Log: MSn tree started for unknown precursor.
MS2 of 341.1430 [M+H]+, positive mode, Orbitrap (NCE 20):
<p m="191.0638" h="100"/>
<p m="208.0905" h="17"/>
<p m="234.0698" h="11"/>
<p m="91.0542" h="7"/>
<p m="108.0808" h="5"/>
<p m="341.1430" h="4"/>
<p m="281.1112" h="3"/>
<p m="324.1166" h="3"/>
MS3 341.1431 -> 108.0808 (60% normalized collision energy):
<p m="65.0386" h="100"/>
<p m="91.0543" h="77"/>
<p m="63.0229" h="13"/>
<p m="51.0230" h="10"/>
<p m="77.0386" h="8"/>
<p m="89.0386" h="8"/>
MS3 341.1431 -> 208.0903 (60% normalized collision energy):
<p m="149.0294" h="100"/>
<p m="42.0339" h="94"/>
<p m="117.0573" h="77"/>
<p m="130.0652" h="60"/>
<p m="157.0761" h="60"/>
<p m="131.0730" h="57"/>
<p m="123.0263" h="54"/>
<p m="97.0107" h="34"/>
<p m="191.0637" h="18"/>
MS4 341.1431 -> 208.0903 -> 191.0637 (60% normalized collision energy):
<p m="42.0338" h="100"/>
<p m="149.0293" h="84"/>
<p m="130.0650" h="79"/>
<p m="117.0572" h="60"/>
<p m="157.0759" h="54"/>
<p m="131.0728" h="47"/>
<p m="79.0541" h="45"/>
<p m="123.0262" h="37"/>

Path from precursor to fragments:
C18H21N4OS+ -(C11H11N3OS)-> C7H10N+
C18H21N4OS+ -(C8H7NO)-> C10H14N3S+ -(H3N)-> C10H11N2S+
{"formula": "C18H20N4OS", "smiles": "Cn1cc(-c2ccc(CCNC(=O)NCc3ccccc3)s2)cn1"}
